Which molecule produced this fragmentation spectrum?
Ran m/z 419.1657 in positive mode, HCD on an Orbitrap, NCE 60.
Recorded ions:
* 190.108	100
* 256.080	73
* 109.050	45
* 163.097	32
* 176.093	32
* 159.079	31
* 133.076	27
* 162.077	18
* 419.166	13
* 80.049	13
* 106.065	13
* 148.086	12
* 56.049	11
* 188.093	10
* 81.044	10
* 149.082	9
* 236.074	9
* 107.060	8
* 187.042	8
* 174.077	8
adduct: [M+H]+
formula: C17H17F3N10
smiles: Cc1nc2ncnn2c(N2CCN(c3ccc4nnc(C(F)(F)F)n4n3)CC2)c1C
